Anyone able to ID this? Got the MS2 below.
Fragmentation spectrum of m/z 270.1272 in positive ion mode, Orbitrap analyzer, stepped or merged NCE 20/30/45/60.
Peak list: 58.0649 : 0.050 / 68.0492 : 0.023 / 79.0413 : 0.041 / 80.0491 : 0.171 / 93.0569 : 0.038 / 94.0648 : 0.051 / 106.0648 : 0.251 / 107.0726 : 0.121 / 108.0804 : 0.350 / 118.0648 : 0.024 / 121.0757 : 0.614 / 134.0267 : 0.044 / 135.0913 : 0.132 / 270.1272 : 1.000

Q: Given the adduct [M+H]+, what is the neutral mass? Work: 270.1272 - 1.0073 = 269.1199 Da.
Formula: C12H19N3O2S, +0.5 ppm, RDBE 5 (one of 10 candidates at 5 ppm).
Working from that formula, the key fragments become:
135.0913 C8H11N2+, loss of C4H9NO2S
134.0267 C4H8NO2S+, loss of C8H12N2
121.0757 C7H9N2+, loss of C5H11NO2S
108.0804 C7H10N+, loss of C5H10N2O2S
107.0726 C7H9N+, loss of C5H11N2O2S
106.0648 C7H8N+, loss of C5H12N2O2S
94.0648 C6H8N+, loss of C6H12N2O2S
80.0491 C5H6N+, loss of C7H14N2O2S
58.0649 C3H8N+, loss of C9H12N2O2S
Here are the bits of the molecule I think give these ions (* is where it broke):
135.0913 *N(C)C(C)c1cccnc1
134.0267 *S(=O)(=O)N1CCCC1
108.0804 *C(C)c1cccnc1
107.0726 *C(C)c1cccnc1
This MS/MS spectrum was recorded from CC(c1cccnc1)N(C)S(=O)(=O)N1CCCC1, which has the formula C12H19N3O2S.
